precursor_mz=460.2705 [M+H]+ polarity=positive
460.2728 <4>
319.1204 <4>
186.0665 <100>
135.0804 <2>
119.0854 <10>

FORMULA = C27H33N5O2
FRAGMENTS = 319.1204 C18H15N4O2+, 186.0665 C10H8N3O+
CLASS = Organoheterocyclic compounds > Azoles > Pyrazoles
SMILES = C(=O)(NCCCC1CCCCC1)c1ccc(CNC(=O)c2cnn(-c3ccccc3)c2N)cc1
INSTRUMENT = Orbitrap ID-X
COLLISION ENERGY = NCE 20%
